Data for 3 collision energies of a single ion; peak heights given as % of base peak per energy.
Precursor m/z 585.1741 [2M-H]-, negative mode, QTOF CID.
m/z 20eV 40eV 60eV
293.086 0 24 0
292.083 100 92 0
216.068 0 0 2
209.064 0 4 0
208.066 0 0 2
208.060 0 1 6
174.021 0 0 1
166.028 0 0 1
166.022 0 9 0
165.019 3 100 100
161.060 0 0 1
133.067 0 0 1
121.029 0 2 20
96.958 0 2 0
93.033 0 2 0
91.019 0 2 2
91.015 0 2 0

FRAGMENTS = 292.083 C14H14NO6-, 121.029 C7H5O2-
FORMULA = C14H15NO6
SMILES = N1(C(=O)c2ccc3c(c2)OCO3)CCOC(CC(=O)O)C1
NAME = 2-[4-(1,3-dioxaindane-5-carbonyl)morpholin-2-yl]acetic acid
